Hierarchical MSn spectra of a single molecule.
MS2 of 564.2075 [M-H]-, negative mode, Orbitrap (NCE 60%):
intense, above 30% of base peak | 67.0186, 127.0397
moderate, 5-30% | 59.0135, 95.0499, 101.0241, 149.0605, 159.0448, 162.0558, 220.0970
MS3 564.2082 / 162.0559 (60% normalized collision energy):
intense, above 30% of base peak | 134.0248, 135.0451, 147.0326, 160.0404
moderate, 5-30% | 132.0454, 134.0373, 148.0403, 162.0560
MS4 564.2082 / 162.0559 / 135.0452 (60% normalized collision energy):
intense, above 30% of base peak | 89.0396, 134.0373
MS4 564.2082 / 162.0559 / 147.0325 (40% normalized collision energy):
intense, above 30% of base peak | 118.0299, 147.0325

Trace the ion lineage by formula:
C27H34NO12-, minus C18H26O10 gives C9H8NO2-, minus CHN gives C8H7O2-
C27H34NO12-, minus C18H26O10 gives C9H8NO2-, minus CH3 gives C8H5NO2-
{"formula": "C27H35NO12", "class": "Prenol lipids / Terpene glycosides", "smiles": "C=CC1C(OC2OC(CO)C(O)C(O)C2O)OC=C(C(=O)OC)C1CC1c2cc(O)c(O)cc2CCN1C(C)=O", "name": "Ipecoside", "main_family": "Rubiaceae"}
